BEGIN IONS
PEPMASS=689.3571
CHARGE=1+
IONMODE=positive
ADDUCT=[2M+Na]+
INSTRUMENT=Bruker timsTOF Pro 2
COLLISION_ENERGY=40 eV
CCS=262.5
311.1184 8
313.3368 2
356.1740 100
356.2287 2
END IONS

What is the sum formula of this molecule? C21H23N3O. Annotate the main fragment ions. 356.1740 C21H23N3NaO+. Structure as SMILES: Cc1ccc(C(CNC(=O)c2nccc3ccccc23)N(C)C)cc1.
